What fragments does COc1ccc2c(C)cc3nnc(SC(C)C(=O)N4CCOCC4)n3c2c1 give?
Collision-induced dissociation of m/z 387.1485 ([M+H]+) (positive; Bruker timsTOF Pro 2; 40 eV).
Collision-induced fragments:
strong (>30%): 172.0767 244.0547 272.0862 300.0811
medium (5-30%): 114.0924 187.0874 188.0957 246.0701
Collision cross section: 186.5
